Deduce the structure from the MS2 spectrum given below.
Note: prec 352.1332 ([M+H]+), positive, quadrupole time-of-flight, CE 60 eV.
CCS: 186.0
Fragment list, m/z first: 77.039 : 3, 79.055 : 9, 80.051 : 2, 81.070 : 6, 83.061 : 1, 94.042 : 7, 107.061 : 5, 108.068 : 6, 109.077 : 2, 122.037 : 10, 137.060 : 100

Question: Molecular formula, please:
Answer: C16H21N3O4S
Question: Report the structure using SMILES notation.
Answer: CCc1cc(C)c(C(=O)N2CCS(=O)(=O)CC2c2cnn(C)c2)o1
